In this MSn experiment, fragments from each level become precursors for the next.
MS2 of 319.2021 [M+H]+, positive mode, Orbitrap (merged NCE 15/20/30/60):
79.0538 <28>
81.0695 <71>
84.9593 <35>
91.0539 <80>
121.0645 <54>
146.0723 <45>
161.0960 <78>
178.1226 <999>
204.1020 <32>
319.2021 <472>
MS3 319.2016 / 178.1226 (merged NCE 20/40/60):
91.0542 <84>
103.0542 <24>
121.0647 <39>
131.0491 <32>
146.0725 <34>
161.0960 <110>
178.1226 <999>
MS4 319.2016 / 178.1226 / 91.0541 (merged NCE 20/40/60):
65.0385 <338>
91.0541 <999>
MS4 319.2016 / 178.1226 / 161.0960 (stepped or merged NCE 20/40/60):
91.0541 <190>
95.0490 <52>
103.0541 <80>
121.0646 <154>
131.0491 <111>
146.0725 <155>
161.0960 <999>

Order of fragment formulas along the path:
C18H27N2O3+, minus C7H11NO2 gives C11H16NO+, minus C4H9NO gives C7H7+
C18H27N2O3+, minus C7H11NO2 gives C11H16NO+, minus H3N gives C11H13O+
Q: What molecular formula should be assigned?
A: C18H26N2O3
Q: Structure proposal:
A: COc1ccccc1C1CCN(C(=O)NC2CCC(O)CC2)C1
